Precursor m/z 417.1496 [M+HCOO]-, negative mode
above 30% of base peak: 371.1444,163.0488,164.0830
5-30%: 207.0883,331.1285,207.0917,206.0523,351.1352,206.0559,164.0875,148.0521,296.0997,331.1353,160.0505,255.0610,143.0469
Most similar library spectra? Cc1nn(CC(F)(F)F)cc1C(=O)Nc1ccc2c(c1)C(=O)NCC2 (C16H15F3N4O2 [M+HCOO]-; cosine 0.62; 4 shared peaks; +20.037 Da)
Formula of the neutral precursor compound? C15H19F3N6O2
Exercise: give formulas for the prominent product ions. 371.1444 C15H18F3N6O2-; 351.1352 C15H17F2N6O2-; 207.0883 C9H11N4O2-; 164.0830 C8H10N3O-; 163.0488 C6H6F3N2-
Tentative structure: c1(C(=O)NC2CCc3nc(COC)nn3C2)cn(CC(F)(F)F)nc1C
Instrument: Bruker timsTOF Pro 2
Energy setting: 40 eV
CCS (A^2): 201.2
